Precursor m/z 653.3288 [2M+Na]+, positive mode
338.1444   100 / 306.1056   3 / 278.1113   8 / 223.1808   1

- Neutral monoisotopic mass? 315.1695
- Suggest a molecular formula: C16H21N5O2
- Instrument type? Bruker timsTOF Pro 2
- CE: 60 eV
- Collision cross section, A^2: 252.1
